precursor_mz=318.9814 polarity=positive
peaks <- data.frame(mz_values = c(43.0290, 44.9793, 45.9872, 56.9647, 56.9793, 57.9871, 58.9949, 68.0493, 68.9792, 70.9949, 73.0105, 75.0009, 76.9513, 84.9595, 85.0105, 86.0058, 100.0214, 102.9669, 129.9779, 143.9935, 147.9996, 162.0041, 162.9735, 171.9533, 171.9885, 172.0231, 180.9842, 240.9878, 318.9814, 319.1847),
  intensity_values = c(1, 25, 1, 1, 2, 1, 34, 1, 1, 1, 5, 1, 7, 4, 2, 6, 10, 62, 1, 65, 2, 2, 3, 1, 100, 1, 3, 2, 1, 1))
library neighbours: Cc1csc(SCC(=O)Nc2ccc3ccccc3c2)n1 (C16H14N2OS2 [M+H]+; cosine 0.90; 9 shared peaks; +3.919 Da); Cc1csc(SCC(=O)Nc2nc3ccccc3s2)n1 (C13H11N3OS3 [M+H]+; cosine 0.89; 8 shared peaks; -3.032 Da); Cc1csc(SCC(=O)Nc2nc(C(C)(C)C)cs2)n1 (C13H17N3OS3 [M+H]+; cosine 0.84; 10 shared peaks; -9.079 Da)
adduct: [M+H]+
neutral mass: 317.9737
formula: C9H10N4OS4
smiles: CSc1nnc(NC(=O)CSc2nc(C)cs2)s1
instrument: Orbitrap ID-X, MSn scans merged into one pseudo-MS2
collision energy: merged NCE 15/20/40/60
